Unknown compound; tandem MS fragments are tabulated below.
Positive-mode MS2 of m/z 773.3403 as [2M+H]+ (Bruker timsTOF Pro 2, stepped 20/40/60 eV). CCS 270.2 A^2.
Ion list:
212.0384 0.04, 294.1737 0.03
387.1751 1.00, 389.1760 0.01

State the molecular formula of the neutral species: C21H26N2O3S
Predicted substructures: amide, aniline nitrogen, sulfonamide, benzene ring
Name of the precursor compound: N-[3-(3-tert-butyl-2,3-dihydro-1H-indole-1-carbonyl)phenyl]ethane-1-sulfonamide
Propose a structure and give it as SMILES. CCS(=O)(=O)Nc1cccc(C(=O)N2CC(C(C)(C)C)c3ccccc32)c1
